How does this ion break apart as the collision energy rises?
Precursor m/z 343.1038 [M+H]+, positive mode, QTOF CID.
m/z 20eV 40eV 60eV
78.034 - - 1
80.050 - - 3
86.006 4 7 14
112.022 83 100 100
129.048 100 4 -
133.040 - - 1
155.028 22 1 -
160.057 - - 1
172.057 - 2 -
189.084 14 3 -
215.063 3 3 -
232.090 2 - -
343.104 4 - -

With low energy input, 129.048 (C5H9N2S+) is the prominent product ion; with high energy input, 112.022 (C5H6NS+) is.
{"fragments": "189.084 C8H11F2N2O+; 155.028 C6H7N2OS+; 129.048 C5H9N2S+; 112.022 C5H6NS+; 86.006 C3H4NS+", "formula": "C14H16F2N4O2S", "smiles": "CC(NC(=O)NCc1ccnc(OCC(F)F)c1)c1nccs1"}
